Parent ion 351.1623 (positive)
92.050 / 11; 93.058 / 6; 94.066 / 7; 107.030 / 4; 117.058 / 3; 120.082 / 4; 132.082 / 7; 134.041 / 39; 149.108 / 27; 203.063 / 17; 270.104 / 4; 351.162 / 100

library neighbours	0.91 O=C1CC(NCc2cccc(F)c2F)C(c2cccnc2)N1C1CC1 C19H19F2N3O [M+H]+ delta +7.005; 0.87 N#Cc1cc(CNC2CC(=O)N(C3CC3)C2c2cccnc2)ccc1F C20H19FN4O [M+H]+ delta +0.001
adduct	[M+H]+
candidate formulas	C20H19FN4O (+2.1 ppm), C10H17F3N10O (+3.2 ppm), C15H26O9 (-7.6 ppm); 63 CHNOPSFCl formulas within 10 ppm
formula	C20H19FN4O
fragments	270.104 C15H13FN3O+, 203.063 C11H8FN2O+, 134.041 C8H5FN+, 107.030 C7H4F+
groups	lactam; secondary amine; nitrile; benzene ring; pyridine; aryl fluoride
smiles	N#Cc1ccc(CNC2CC(=O)N(C3CC3)C2c2cccnc2)cc1F
instrument	Bruker timsTOF Pro 2
collision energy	stepped 20/40/60 eV
ccs	180.9
